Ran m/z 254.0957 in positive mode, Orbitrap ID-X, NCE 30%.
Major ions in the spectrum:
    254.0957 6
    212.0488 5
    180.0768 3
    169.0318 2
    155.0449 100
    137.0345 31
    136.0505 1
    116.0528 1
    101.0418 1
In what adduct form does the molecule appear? [M+H]+. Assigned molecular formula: C11H15N3O2S. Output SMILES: CC1CSCCN1C(=O)c1cc2n(n1)CCO2.
